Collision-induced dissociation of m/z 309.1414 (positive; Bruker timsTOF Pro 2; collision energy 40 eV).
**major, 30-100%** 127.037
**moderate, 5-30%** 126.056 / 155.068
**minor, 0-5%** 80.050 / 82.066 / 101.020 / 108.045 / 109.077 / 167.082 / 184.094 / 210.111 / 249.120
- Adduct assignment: [M+H]+
- Formulas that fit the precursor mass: C9H18F2N8S (-0.6 ppm), C16H18F2N2O2 (+1.6 ppm), C10H20F4N2O4 (-5.8 ppm); 31 CHNOPSFCl formulas within 10 ppm
- State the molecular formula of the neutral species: C16H18F2N2O2
- Major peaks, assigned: 167.082 C8H11N2O2+; 155.068 C9H9F2+; 127.037 C7H5F2+; 126.056 C6H8NO2+; 108.045 C6H6NO+
- Neutral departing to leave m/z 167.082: C8H8F2
- Structure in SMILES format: C1C(c2cc(CO)on2)CN1CC(C)c1cc(F)cc(F)c1
- Record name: (3-{1-[2-(3,5-difluorophenyl)propyl]azetidin-3-yl}-1,2-oxazol-5-yl)methanol
